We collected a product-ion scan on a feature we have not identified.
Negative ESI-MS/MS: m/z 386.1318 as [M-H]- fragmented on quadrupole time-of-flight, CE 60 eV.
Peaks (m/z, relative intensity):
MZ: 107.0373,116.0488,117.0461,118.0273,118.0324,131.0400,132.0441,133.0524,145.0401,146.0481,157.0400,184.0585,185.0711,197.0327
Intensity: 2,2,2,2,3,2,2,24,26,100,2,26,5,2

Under [M-H]-, neutral M equals 386.1318 + 1.0073 = 387.1391 Da.
Taking C20H19F2N3O3 from the 111 candidates at 10 ppm (-1.0 ppm error, RDBE 12).
Fragment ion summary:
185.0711 C11H9N2O-, loss of C9H9F2NO2
184.0585 C9H8F2NO-, loss of C11H10N2O2
146.0481 C8H6N2O-, loss of C12H12F2NO2
145.0401 C8H5N2O-, loss of C12H13F2NO2
133.0524 C8H7NO-, loss of C12H11F2N2O2
Cleaved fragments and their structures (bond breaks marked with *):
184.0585 *CCN(*)c1ccc(OC(F)F)cc1
146.0481 *Nc1ccc2c(c1)CC(=O)N2
145.0401 *Nc1ccc2c(c1)CC(=O)N2
133.0524 *c1ccc2c(c1)CC(=O)N2
Record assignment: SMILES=O=C1Cc2cc(NC3CCCN(c4ccc(OC(F)F)cc4)C3=O)ccc2N1; formula=C20H19F2N3O3
